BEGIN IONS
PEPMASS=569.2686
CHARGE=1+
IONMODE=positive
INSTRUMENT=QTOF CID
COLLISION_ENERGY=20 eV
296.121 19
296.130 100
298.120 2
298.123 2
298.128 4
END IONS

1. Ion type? [2M+Na]+
2. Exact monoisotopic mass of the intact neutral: 273.1399
3. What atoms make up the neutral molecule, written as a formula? C13H23NO3S
4. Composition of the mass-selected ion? C26H46N2NaO6S2+
5. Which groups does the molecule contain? amide
6. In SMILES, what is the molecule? CC1OCCC1S(=O)CC(=O)NC1CCCCC1
